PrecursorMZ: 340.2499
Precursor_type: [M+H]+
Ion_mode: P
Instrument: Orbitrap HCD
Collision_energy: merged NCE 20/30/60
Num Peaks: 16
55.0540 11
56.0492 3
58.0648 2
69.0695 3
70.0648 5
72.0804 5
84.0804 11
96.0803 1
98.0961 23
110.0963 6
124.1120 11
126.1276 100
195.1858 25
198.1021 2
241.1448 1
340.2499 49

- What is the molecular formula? C20H29N5
- Any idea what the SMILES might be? c1cccc(-c2n[nH]c(C3CCCN3C3CCN(CCC)CC3)n2)c1
- What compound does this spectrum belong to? 4-[2-(5-PHENYL-4H-1,2,4-TRIAZOL-3-YL)PYRROLIDIN-1-YL]-1-PROPYLPIPERIDINE
